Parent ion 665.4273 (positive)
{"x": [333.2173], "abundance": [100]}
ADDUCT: [2M+H]+
FORMULA: C19H28N2O3
PRECURSOR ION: C38H57N4O6+
FRAGMENTS: 333.2173 C19H29N2O3+
INSTRUMENT: Bruker timsTOF Pro 2
COLLISION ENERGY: 20 eV
CCS: 266.1
